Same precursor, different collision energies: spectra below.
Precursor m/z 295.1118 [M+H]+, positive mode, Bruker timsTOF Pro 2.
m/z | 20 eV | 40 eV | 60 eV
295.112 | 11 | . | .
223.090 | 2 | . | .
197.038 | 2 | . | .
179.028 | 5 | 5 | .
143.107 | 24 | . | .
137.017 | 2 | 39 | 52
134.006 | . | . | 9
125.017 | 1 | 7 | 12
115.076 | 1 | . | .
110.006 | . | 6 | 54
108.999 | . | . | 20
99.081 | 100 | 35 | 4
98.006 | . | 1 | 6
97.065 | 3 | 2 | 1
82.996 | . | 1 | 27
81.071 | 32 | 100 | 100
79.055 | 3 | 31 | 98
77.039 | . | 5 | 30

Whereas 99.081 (C6H11O+) is the most intense fragment under gentle conditions, 81.071 (C6H9+) prevails under harsh ones.
Assigned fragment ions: 143.107 C8H15O2+, 137.017 C6H5N2S+, 125.017 C5H5N2S+, 99.081 C6H11O+, 82.996 C4H3S+, 81.071 C6H9+, 79.055 C6H7+, 77.039 C6H5+. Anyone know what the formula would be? C14H18N2O3S. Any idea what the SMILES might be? CC(OCC1CCCCO1)c1nc(-c2ccsc2)no1.
